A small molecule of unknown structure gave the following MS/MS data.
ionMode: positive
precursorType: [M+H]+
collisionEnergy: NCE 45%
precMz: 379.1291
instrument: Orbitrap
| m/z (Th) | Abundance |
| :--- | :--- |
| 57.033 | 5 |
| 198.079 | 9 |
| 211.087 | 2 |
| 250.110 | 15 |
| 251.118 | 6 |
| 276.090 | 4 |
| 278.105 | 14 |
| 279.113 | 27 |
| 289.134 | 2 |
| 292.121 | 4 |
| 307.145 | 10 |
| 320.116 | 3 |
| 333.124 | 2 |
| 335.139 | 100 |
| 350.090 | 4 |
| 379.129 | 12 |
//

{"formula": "C21H18N2O5", "smiles": "CCC1(O)C(=O)OCc2c1cc1n(c2=O)Cc2cc3cc(OC)ccc3nc2-1", "name": "10-Methoxycamptothecin"}
